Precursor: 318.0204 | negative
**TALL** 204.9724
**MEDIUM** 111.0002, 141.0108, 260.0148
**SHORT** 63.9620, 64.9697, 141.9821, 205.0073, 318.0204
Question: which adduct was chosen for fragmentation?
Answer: [M-H]-
Question: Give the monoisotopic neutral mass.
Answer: 319.0281
Question: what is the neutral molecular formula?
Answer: C12H14ClNO5S
Question: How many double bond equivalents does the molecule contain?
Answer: 6
Question: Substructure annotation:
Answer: carboxylic acid, methoxy, sulfonamide, benzene ring, aryl chloride
Question: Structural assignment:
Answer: C=CCN(CC(=O)O)S(=O)(=O)c1ccc(OC)c(Cl)c1
Question: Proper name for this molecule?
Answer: 2-[N-(prop-2-en-1-yl)-3-chloro-4-methoxybenzenesulfonamido]acetic acid
Question: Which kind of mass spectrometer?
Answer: Orbitrap ID-X
Question: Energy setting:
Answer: NCE 20/30/60 merged
